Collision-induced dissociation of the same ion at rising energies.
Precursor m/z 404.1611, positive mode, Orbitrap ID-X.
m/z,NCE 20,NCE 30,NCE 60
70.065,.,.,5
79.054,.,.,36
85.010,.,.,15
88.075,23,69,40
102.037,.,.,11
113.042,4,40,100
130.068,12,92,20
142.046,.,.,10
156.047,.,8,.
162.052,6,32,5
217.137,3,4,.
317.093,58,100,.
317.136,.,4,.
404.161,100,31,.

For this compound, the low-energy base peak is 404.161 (C18H25F3N3O2S+) and the high-energy base peak is 113.042 (C6H9S+).
{"adduct": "[M+H]+", "fragments": "317.093 C14H16F3N2OS+, 162.052 C7H7F3N+, 130.068 C6H12NS+, 113.042 C6H9S+, 88.075 C4H10NO+, 85.010 C4H5S+, 79.054 C6H7+", "formula": "C18H24F3N3O2S", "smiles": "O=C(NCC1(N2CCOCC2)CCSCC1)Nc1ccccc1C(F)(F)F"}
